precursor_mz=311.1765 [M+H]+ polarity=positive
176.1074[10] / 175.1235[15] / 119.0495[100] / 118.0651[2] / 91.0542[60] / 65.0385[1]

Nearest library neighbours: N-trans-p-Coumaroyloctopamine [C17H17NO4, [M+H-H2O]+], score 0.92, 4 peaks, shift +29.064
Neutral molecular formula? C19H22N2O2
Which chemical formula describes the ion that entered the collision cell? C19H23N2O2+
Total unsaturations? 10
Structural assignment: Cc1cccc(C(=O)NCC(C)NC(=O)c2cccc(C)c2)c1
Instrument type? Bruker timsTOF Pro 2
CE: 40 eV
Collision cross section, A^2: 183.0
